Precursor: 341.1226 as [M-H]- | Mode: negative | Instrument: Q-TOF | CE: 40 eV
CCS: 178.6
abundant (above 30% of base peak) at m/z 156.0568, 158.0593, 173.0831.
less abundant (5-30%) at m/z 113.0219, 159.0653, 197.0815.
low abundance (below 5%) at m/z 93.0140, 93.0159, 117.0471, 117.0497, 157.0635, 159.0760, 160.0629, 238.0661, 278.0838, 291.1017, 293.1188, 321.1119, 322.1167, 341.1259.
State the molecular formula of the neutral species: C18H16F2N4O
What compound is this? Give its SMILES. Cn1cnnc1-c1ccccc1NC(=O)CCc1cc(F)ccc1F
